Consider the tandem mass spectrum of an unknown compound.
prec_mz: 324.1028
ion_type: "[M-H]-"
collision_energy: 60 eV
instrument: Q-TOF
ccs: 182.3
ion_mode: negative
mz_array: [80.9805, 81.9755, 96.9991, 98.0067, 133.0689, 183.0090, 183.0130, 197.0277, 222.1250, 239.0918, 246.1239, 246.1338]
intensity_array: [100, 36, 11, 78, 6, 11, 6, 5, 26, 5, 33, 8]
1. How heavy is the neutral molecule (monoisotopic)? 325.1096
2. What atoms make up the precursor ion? C14H18N3O4S-
3. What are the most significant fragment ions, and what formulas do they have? 98.0067 C4H4NS-, 96.9991 C4H3NS-, 80.9805 C4HS-
4. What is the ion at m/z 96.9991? C4H3NS-
5. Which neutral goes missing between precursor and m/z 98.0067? C10H14N2O4
6. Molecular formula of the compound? C14H19N3O4S
7. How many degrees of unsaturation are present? 7
8. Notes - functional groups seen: carboxylic acid, amide, urea, piperidine, thiophene
9. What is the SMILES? CN(C)C(=O)N1CCC(C(=O)Nc2cc(C(=O)O)cs2)CC1
